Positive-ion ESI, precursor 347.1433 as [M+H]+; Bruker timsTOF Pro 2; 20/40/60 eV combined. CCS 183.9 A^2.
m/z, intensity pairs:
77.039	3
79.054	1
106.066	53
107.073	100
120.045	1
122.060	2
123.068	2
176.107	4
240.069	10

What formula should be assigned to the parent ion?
C18H23N2O3S+
Interpreted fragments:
240.069 C11H14NO3S+; 176.107 C11H14NO+; 107.073 C7H9N+; 106.066 C7H8N+
Deduce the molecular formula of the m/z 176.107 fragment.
C11H14NO+
What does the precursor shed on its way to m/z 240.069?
C7H9N
What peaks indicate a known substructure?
77.039 = phenyl
What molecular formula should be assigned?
C18H22N2O3S
What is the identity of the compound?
2,2-dimethyl-N-{4-[methyl(phenyl)sulfamoyl]phenyl}propanamide
Structure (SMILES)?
CN(c1ccccc1)S(=O)(=O)c1ccc(NC(=O)C(C)(C)C)cc1
